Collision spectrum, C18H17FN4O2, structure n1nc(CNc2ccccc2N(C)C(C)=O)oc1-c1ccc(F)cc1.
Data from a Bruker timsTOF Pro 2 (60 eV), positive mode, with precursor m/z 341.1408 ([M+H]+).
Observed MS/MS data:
95.0293 (I=14); 106.0657 (I=10); 108.0806 (I=8); 119.0611 (I=100); 120.0684 (I=46); 122.0409 (I=12); 123.0247 (I=11); 133.0769 (I=25); 135.0924 (I=28); 145.0768 (I=9); 147.0921 (I=17); 159.0923 (I=15)
